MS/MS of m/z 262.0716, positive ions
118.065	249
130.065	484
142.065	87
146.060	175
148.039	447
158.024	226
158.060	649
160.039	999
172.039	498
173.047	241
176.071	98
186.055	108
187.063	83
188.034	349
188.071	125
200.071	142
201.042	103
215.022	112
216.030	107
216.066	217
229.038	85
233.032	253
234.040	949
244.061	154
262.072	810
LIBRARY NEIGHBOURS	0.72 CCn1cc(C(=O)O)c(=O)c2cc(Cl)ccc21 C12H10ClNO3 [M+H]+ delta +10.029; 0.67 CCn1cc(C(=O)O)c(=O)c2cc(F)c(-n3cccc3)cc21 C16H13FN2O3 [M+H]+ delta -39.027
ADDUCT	[M+H]+
NEUTRAL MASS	261.0637
FORMULA	C13H11NO5
FRAGMENTS	234.040 C11H8NO5+; 188.034 C10H6NO3+; 172.039 C10H6NO2+; 160.039 C9H6NO2+; 158.060 C10H8NO+
NEUTRAL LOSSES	C2H4 (ethylene) to 234.040
CLASS	Quinolines and derivatives / Quinoline carboxylic acids
GROUPS	carboxylic acid, benzene ring, pyridine
SMILES	CCn1cc(C(=O)O)c(=O)c2cc3c(cc21)OCO3
NAME	oxolinic acid
INSTRUMENT	Orbitrap ID-X
COLLISION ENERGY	NCE 60
